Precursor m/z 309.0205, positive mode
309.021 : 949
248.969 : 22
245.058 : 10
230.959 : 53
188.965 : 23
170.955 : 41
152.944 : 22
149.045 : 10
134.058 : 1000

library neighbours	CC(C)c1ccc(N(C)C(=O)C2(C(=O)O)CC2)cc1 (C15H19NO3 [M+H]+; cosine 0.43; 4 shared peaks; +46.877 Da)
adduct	[M+H]+
formula	C12H9ClN4O2S
rdbe	10
smiles	O=S(=O)(Nc1cccn2ncnc12)c1ccccc1Cl
instrument	Orbitrap ID-X
collision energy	NCE 20
